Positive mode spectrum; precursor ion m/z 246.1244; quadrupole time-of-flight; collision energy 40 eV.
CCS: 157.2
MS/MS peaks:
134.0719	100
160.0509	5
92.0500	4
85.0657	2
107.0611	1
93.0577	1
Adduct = [M+H]+
Formula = C13H15N3O2
Smiles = O=C(Nc1nc2ccccc2[nH]1)C1CCOCC1
Name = N-(1H-1,3-benzodiazol-2-yl)oxane-4-carboxamide
